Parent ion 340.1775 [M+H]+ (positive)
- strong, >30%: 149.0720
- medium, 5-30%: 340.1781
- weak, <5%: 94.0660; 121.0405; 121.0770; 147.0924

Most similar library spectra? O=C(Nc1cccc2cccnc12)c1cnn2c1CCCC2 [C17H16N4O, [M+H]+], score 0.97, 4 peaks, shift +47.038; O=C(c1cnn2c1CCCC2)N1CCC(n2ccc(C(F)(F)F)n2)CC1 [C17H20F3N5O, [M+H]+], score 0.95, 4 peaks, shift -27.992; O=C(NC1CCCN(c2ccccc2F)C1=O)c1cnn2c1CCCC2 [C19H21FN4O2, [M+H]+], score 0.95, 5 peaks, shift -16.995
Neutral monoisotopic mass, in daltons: 339.1695
Neutral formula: C18H21N5O2
Major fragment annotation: 149.0720 C8H9N2O+; 147.0924 C9H11N2+; 121.0405 C6H5N2O+
Structure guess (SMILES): O=C(NC1CCCN(c2cccnc2)C1=O)c1cnn2c1CCCC2
Instrument: Bruker timsTOF Pro 2
Energy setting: stepped 20/40/60 eV
CCS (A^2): 187.5
